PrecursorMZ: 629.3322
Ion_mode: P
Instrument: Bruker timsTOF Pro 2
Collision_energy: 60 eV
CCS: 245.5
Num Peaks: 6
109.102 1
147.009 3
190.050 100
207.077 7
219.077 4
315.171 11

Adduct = [2M+H]+
Formula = C18H22N2O3
Fragments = 315.171 C18H23N2O3+; 219.077 C11H11N2O3+; 207.077 C10H11N2O3+; 190.050 C10H8NO3+
Rdbe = 9
Name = 7-(2-cyclopentylazetidine-1-carbonyl)-2,3,4,5-tetrahydro-1,4-benzoxazepin-5-one
Smiles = O=C1NCCOc2ccc(C(=O)N3CCC3C3CCCC3)cc21
